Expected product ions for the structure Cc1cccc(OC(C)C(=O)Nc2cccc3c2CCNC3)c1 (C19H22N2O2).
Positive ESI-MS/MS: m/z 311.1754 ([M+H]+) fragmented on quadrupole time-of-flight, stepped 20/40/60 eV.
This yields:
peak_mz & RA (%) \\
91.0547 & 37 \\
130.0658 & 32 \\
131.0734 & 29 \\
132.0806 & 36 \\
135.0812 & 61 \\
143.0747 & 20 \\
145.0775 & 14 \\
146.0972 & 19 \\
158.0971 & 35 \\
174.0920 & 13 \\
186.0920 & 21 \\
311.1758 & 100 \\
Ion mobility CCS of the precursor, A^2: 186.4
